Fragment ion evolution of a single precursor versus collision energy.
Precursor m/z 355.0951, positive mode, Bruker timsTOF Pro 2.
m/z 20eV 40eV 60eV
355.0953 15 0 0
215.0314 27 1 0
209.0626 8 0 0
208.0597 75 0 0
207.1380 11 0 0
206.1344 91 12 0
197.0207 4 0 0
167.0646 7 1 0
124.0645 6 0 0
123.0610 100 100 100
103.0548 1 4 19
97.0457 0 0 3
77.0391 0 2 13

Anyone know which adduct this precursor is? [M+H]+. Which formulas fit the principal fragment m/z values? 208.0597 C11H11FNS+, 123.0610 C8H8F+, 77.0391 C6H5+. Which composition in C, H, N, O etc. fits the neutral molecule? C16H19FN2O2S2. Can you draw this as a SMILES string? c1(C2CCCCN2S(=O)(=O)Cc2ccc(C)c(F)c2)nccs1.
